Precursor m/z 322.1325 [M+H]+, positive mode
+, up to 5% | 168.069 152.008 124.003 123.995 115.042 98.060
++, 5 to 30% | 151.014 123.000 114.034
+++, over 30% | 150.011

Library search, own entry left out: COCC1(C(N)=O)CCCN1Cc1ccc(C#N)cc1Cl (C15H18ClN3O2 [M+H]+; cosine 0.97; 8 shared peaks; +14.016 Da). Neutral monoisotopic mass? 321.1244. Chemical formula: C16H20ClN3O2. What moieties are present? amide, methoxy, tertiary amine, nitrile, benzene ring, pyrrolidine, aryl chloride. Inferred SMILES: CNC(=O)C1(COC)CCCN1Cc1ccc(Cl)cc1C#N. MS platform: Bruker timsTOF Pro 2. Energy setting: 60 eV. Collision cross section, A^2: 174.6.
